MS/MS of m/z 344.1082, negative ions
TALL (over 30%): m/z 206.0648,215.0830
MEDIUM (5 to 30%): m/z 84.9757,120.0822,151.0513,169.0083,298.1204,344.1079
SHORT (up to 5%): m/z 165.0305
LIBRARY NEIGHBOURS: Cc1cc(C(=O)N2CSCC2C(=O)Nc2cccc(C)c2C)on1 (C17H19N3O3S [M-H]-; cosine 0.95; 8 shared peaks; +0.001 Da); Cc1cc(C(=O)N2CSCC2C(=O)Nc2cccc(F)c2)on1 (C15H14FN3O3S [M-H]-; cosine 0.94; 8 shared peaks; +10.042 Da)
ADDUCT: [M-H]-
FORMULA: C17H19N3O3S
FRAGMENTS: 215.0830 C12H11N2O2-, 206.0648 C11H12NOS-, 84.9757 C3HOS-
SMILES: Cc1ccc(NC(=O)C2CSCN2C(=O)c2cc(C)no2)c(C)c1
INSTRUMENT: Bruker timsTOF Pro 2
COLLISION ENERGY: 20/40/60 eV combined
CCS: 182.0
